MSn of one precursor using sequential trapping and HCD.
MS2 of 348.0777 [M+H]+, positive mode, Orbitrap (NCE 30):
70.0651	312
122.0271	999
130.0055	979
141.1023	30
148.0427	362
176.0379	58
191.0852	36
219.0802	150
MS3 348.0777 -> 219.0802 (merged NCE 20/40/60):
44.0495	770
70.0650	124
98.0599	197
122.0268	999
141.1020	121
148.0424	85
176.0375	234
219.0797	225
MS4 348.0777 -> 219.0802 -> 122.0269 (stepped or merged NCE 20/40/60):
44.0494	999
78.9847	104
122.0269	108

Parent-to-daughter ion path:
C13H19ClN3O4S+ -(C5H4ClNO)-> C8H15N2O3S+ -(C5H7NO)-> C3H8NO2S+
{"formula": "C13H18ClN3O4S", "smiles": "CN(CC(=O)N1CCC(Oc2ccncc2Cl)C1)S(C)(=O)=O"}
